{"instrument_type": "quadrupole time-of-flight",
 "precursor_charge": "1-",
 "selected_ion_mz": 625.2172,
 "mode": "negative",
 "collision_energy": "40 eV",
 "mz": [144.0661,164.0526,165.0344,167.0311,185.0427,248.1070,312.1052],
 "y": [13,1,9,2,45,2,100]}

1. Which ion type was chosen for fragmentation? [2M-H]-
2. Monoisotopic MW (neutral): 313.1126
3. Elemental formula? C15H17F2NO4
4. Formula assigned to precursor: C30H33F4N2O8-
5. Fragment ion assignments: 312.1052 C15H16F2NO4-, 144.0661 C6H10NO3-
6. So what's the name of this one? 2-{4-[3-(2,5-difluorophenyl)propanoyl]morpholin-2-yl}acetic acid
7. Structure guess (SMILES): O=C(O)CC1CN(C(=O)CCc2cc(F)ccc2F)CCO1
